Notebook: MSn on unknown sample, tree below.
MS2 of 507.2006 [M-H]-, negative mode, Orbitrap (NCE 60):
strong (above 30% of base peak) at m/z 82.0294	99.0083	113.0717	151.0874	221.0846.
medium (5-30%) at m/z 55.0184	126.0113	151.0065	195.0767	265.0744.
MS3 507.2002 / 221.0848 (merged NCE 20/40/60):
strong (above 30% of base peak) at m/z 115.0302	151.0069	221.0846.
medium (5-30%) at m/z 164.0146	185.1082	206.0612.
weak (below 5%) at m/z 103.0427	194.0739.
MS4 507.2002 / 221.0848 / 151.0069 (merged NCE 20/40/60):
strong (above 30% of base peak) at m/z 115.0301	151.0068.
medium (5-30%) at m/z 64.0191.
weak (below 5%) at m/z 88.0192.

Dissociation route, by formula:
C24H32ClN4O6-, minus C12H18N2O6 gives C12H14ClN2-, minus C5H10 gives C7H4ClN2-
{"formula": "C24H33ClN4O6", "class": "Amino acids, peptides, and analogues", "name": "Belnacasan", "smiles": "C1CCC(C(=O)NC2CC(=O)OC2OCC)N1C(=O)C(NC(=O)c1ccc(N)c(Cl)c1)C(C)(C)C"}
